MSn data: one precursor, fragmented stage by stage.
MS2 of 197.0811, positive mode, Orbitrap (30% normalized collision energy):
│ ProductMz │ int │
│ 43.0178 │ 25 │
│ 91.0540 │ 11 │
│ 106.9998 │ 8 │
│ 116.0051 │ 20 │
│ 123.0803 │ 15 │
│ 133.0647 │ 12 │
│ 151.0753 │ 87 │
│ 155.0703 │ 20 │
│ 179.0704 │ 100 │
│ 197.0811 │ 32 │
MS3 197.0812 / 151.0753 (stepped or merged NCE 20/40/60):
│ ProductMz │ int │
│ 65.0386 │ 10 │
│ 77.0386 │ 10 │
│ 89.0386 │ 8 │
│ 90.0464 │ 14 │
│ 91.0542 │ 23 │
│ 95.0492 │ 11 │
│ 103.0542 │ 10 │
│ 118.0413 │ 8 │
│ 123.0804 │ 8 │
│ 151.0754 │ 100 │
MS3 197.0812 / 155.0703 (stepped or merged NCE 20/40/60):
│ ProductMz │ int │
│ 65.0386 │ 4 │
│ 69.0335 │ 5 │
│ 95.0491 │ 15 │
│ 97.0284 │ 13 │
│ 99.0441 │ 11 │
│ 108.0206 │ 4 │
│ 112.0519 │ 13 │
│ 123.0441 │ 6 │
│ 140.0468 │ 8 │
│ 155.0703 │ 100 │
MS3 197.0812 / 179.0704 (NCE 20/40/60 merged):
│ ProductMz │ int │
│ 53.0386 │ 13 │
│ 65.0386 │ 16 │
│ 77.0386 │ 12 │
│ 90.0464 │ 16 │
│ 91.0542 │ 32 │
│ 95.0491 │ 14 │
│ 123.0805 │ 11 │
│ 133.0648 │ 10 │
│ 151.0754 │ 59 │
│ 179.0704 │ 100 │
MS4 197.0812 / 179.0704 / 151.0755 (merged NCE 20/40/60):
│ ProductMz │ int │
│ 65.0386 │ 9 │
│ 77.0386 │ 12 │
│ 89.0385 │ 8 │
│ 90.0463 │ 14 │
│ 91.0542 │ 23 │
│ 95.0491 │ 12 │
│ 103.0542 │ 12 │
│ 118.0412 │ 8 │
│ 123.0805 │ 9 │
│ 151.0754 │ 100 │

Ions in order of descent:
C10H13O4+, minus CH2O2 gives C9H11O2+
C10H13O4+, minus C2H2O gives C8H11O3+
C10H13O4+, minus H2O gives C10H11O3+, minus CO gives C9H11O2+
Adduct	[M+H]+
Formula	C10H12O4
Smiles	COc1cc(O)c(C(C)=O)c(OC)c1
Name	Xanthoxylin
Reported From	Croton nepetifolius, Sebastiania schottiana, Zanthoxylum piasezkii, Plagiochila fasciculata and others
